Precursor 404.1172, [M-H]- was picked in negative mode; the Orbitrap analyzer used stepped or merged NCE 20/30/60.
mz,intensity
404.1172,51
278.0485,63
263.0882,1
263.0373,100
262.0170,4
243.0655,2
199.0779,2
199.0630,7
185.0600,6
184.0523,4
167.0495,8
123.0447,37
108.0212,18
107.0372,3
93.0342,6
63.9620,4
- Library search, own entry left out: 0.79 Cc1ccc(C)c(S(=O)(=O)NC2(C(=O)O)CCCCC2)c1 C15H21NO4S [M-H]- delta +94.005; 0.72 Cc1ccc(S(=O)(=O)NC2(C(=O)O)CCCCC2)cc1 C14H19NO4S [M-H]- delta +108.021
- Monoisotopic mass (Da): 405.1246
- Molecular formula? C20H23NO6S
- Canonical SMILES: COc1ccccc1Oc1ccc(S(=O)(=O)NC2(C(=O)O)CCCCC2)cc1
